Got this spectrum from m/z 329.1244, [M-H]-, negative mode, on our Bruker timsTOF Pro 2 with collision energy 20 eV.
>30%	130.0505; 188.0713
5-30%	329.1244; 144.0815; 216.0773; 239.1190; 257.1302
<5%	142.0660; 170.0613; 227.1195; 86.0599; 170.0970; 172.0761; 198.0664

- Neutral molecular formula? C16H18N4O4
- Structure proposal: Cc1c(CC(=O)N2CCOCC2C(=O)O)nnn1-c1ccccc1
- Identify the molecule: 4-[2-(5-methyl-1-phenyl-1H-1,2,3-triazol-4-yl)acetyl]morpholine-3-carboxylic acid
